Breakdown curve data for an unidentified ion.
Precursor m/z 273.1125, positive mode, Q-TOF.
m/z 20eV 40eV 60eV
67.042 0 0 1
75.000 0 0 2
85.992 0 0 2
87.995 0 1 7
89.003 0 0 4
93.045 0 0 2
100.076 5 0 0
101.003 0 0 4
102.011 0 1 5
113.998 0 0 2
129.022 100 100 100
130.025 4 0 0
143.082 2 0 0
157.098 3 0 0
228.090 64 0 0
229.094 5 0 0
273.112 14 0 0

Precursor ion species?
[M+H]+
Assigned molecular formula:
C11H17ClN4O2
Which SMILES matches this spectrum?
COC1CC(C(N)=O)N(Cc2c(Cl)cnn2C)C1
